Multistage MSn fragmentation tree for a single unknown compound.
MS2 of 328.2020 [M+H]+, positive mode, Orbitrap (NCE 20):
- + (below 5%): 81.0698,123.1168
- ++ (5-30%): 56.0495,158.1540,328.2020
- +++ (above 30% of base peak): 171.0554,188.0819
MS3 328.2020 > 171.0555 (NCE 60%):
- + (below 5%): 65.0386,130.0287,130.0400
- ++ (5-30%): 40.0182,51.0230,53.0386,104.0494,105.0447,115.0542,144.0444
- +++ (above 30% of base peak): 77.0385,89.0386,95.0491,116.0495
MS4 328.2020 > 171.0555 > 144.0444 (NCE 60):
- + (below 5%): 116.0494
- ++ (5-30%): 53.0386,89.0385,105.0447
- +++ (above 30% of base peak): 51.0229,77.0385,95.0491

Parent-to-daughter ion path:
C19H26N3O2+ -(C9H19NO)-> C10H7N2O+ -(CHN)-> C9H6NO+
Q: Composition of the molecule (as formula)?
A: C19H25N3O2
Q: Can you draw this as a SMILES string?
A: CC(C)CC1CC(NC(=O)c2cn[nH]c2-c2ccccc2)CCO1
